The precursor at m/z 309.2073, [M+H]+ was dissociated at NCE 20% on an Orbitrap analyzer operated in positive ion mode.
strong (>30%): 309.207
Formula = C19H24N4
